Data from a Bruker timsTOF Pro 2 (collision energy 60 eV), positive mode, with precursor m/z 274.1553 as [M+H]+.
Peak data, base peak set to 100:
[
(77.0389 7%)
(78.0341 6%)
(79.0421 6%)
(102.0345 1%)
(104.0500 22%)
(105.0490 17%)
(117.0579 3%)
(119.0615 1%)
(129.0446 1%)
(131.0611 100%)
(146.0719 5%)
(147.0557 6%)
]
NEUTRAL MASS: 273.1477
FORMULA: C15H19N3O2
RDBE: 8
GROUPS: pyridine
SMILES: o1nc(C2(c3ccncc3)CCC2)nc1COC(C)C
NAME: 4-(1-{5-[(propan-2-yloxy)methyl]-1,2,4-oxadiazol-3-yl}cyclobutyl)pyridine
